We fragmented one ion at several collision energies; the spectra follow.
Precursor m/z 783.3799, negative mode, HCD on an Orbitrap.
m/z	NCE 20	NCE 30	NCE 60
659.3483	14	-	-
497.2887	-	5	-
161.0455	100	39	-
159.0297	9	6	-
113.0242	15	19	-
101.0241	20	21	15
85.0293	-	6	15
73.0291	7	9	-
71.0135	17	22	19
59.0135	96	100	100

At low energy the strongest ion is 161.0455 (C6H9O5-), but at high energy 59.0135 (C2H3O2-) outgrows it.
- Adduct: [M+HCOO]-
- Major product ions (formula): 161.0455 C6H9O5-, 113.0242 C5H5O3-, 101.0241 C4H5O3-, 85.0293 C4H5O2-, 71.0135 C3H3O2-, 59.0135 C2H3O2-
- What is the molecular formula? C38H58O14
- Can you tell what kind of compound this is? Steroid lactones
- Which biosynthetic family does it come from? Terpenoids; Steroids; Cardenolides
- Any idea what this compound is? Urechitoxin
- In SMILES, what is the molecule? COC1CC(OC2CCC3(C)C(CCC4C3CCC3(C)C(C5=CC(=O)OC5)C(OC(C)=O)CC43O)C2)OC(C)C1OC1OC(CO)C(O)C(O)C1O
- Taxa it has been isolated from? Pentalinon luteum, Nerium oleander
